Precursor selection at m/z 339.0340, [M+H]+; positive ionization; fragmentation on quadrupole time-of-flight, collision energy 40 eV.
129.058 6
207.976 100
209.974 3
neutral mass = 338.0266
formula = C14H15BrN2O3
fragments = 207.976 C9H7BrN+; 129.058 C9H7N+
smiles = CCC(C(=O)O)C(=O)NCc1cc2cc(Br)ccc2[nH]1
